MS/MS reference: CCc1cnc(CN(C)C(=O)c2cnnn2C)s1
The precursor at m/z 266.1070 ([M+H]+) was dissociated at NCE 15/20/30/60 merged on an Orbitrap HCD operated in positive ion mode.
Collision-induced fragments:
55.054 3
58.995 21
65.038 29
82.028 8
82.065 2
97.010 3 C5H5S+
99.026 35
113.071 2
114.037 3 C5H8NS+
126.037 100 C6H8NS+
141.077 4 C5H9N4O+
157.079 8 C7H13N2S+
167.064 4 C8H11N2S+
195.059 2
238.101 14
266.107 30 C11H16N5OS+
